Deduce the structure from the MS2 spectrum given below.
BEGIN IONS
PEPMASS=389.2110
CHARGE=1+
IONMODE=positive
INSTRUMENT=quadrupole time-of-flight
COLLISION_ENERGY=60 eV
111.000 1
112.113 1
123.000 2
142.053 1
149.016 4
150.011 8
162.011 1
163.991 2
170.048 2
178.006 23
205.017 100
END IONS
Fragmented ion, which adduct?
[M+H]+
Neutral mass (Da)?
388.2030
Major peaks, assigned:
205.017 C10H6ClN2O+
What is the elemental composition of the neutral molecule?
C21H29ClN4O
Rings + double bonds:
9
Which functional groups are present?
amide, secondary amine, benzene ring, piperidine, pyrazole, aryl chloride
Chemical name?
1-tert-butyl-3-(2-chlorophenyl)-N-[2-(piperidin-3-yl)ethyl]-1H-pyrazole-4-carboxamide
Please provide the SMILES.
CC(C)(C)n1cc(C(=O)NCCC2CCCNC2)c(-c2ccccc2Cl)n1
